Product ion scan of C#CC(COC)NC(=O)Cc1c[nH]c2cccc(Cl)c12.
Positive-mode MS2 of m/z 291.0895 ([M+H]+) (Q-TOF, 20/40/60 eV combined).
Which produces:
164.0265 ... 1000 C9H7ClN+, 100.0760 ... 222 C5H10NO+, 128.0498 ... 139 C9H6N+, 129.0570 ... 117 C9H7N+, 259.0640 ... 80 C14H12ClN2O+, 101.0388 ... 63 C8H5+, 102.0452 ... 49, 68.0497 ... 35 C4H6N+
Ion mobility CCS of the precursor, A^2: 159.2
